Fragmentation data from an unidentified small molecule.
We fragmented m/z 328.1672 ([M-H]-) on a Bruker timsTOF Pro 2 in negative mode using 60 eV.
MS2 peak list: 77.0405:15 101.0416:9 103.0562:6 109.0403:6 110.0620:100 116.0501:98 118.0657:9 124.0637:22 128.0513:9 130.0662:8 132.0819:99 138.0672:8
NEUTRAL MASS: 329.1739
PRECURSOR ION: C18H22N3O3-
FRAGMENTS: 132.0819 C9H10N-, 128.0513 C9H6N-, 124.0637 C6H8N2O-, 118.0657 C8H8N-, 116.0501 C8H6N-, 110.0620 C6H8NO-, 101.0416 C8H5-, 77.0405 C6H5-
FORMULA: C18H23N3O3
RDBE: 9
GROUPS: urea; benzene ring; morpholine
SMILES: CC1CN(C(=O)Nc2cc(C(C)C)on2)CC(c2ccccc2)O1
